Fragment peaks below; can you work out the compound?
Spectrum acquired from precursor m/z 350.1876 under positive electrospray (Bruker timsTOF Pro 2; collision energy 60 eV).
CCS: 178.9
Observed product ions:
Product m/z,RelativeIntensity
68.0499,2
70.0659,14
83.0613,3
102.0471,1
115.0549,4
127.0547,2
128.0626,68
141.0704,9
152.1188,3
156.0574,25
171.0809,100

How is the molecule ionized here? [M+H]+. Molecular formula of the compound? C21H23N3O2. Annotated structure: COc1ccc2cccc(CC(=O)N3CCC(n4cc(C)cn4)C3)c2c1.
